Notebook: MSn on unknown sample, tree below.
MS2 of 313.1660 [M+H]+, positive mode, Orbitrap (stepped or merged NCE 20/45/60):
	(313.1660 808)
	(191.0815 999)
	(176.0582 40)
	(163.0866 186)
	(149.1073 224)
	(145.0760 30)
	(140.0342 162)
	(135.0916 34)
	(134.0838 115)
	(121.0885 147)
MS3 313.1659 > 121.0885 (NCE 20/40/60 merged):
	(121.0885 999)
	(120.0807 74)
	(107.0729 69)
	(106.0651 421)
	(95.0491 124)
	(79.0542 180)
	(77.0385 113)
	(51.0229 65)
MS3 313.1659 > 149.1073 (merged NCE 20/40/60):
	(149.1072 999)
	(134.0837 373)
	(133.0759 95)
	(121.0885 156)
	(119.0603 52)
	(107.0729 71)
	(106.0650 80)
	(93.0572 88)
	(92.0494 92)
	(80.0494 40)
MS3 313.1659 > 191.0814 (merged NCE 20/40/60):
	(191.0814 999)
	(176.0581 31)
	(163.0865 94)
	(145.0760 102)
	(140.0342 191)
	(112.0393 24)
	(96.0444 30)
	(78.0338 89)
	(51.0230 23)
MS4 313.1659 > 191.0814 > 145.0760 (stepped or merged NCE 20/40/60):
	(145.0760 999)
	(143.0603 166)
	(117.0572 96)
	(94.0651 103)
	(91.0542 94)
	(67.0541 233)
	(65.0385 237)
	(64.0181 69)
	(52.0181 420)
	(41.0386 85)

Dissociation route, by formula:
C17H21N4O2+ -(C8H8N2O2)-> C9H13N2+
C17H21N4O2+ -(C7H10N2)-> C10H11N2O2+ -(CH2O2)-> C9H9N2+
FORMULA	C17H20N4O2
SMILES	C1CN(c2ccnc(CC)c2)CCN1c1ccc(C(=O)O)cn1
